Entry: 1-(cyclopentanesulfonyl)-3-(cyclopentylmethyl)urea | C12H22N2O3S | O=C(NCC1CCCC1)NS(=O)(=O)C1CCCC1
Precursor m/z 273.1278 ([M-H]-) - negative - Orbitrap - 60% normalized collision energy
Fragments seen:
{79.981, 1.00} (H2NO2S-)
{148.043, 0.34} (C5H10NO2S-)
{78.973, 0.31} (HNO2S-)
{61.970, 0.19} (NOS-)
{63.962, 0.05} (O2S-)
{93.960, 0.03}
{41.998, 0.02} (CNO-)
